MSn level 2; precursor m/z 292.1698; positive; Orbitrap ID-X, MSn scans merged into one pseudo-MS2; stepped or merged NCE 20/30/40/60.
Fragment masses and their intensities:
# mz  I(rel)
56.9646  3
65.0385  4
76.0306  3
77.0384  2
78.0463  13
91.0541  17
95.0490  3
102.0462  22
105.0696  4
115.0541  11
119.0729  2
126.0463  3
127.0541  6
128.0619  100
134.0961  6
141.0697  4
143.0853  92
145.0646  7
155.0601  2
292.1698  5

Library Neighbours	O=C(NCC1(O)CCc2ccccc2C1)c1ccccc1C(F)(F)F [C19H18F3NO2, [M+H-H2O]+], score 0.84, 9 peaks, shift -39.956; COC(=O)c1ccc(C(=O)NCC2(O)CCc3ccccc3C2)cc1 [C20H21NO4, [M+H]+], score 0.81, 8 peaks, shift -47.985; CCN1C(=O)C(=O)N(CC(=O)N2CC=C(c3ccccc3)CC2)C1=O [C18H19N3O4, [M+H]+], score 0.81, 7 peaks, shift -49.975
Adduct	[M+H-H2O]+
Neutral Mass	309.1729
Candidate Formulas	C11H25FN5O2P (+0.3 ppm), C20H23NO2 (+0.7 ppm), C10H21F2N7O2 (+2.0 ppm), C15H26F3NS (-2.3 ppm); 11 CHNOPSFCl formulas within 5 ppm
Formula	C20H23NO2
Fragments	143.0853 C11H11+, 128.0619 C10H8+, 102.0462 C8H6+
Diagnostic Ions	91.0541 = benzyl/tropylium
Rdbe	10
Smiles	c1cccc2c1CC(O)(CNC(=O)Cc1cccc(C)c1)CC2
